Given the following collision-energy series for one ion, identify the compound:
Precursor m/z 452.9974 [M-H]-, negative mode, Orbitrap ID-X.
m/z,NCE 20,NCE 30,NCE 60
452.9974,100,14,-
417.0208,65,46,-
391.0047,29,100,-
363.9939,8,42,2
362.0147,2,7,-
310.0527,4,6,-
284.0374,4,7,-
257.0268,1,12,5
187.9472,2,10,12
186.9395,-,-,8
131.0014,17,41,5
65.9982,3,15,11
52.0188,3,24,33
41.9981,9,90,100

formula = C18H15ClN2O6S2
name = Sitaxsentan
smiles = Cc1cc2c(cc1CC(=O)c1sccc1S(=O)(=O)Nc1onc(C)c1Cl)OCO2
